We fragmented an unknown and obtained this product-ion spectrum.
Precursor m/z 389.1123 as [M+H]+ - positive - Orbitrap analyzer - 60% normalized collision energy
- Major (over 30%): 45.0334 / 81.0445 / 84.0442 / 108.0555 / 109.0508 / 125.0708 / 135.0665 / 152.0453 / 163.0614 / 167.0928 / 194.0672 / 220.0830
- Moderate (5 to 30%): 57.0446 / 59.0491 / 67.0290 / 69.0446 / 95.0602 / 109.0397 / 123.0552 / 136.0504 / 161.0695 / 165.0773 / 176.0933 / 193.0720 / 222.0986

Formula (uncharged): C17H17ClN6O3. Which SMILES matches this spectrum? COCCn1c2c(=O)n(C)c(=O)n(C)c2n2c(-c3ccc(Cl)cc3)nnc12.
